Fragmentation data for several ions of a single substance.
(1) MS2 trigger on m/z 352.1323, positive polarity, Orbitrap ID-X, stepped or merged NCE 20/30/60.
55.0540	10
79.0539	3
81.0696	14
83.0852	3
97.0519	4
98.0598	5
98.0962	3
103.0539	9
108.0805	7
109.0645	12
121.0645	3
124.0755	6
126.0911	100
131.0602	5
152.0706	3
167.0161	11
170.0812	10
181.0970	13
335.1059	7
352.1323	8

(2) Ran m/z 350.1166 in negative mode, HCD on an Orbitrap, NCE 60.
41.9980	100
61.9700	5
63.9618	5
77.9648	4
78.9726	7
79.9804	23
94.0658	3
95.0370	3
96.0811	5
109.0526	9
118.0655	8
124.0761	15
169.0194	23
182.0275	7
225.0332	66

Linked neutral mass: 351.1250 from 352.1323 as [M+H]+, 351.1239 from 350.1166 as [M-H]-
State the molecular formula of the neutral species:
C16H21N3O4S
Fragment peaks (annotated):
from the [M+H]+ precursor, 181.0970 C9H13N2O2+; 167.0161 C8H7O2S+; 126.0911 C7H12NO+; 109.0645 C7H9O+; 81.0696 C6H9+
Structural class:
Benzenoids > Benzene and substituted derivatives > Benzenesulfonamides
Structure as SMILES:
CCC1=C(C)CN(C(=O)NCCc2ccc(S(N)(=O)=O)cc2)C1=O
